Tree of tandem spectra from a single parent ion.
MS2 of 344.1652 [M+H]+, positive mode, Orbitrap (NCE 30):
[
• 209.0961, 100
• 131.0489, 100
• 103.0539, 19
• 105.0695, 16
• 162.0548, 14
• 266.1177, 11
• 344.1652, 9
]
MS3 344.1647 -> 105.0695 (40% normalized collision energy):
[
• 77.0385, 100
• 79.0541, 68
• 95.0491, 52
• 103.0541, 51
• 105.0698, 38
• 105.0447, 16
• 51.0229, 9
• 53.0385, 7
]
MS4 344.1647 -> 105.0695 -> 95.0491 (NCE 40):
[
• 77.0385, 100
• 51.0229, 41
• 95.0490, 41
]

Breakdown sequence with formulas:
C23H22NO2+ -(C15H13NO2)-> C8H9+
formula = C23H21NO2
smiles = c1cc(NC(=O)c2ccccc2CCc2ccccc2)cc(C(C)=O)c1
